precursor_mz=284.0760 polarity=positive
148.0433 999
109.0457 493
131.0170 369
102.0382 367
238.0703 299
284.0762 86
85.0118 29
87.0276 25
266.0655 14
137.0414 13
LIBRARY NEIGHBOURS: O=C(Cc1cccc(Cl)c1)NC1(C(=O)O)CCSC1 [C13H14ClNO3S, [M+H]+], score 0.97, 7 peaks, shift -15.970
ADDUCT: [M+H]+
FORMULA: C13H14FNO3S
PRECURSOR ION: C13H15FNO3S+
FRAGMENTS: 238.0703 C12H13FNOS+, 148.0433 C5H10NO2S+, 109.0457 C7H6F+, 102.0382 C4H8NS+
DIAGNOSTIC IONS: 109.0457 = fluorobenzyl
GROUPS: carboxylic acid, amide, thioether, benzene ring, aryl fluoride
SMILES: C(=O)(O)C1(NC(=O)Cc2ccccc2F)CCSC1
INSTRUMENT: Bruker timsTOF Pro 2
COLLISION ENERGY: 20 eV
